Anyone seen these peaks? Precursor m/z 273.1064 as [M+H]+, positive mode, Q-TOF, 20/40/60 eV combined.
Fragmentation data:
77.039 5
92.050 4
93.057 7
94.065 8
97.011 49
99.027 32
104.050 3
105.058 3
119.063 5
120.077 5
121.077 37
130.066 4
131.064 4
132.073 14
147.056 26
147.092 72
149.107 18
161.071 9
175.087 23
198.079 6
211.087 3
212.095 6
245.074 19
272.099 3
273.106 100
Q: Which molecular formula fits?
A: C15H16N2OS
Q: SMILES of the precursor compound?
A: c1(NC(=O)Cc2cccs2)ccc2c(c1)CCCN2
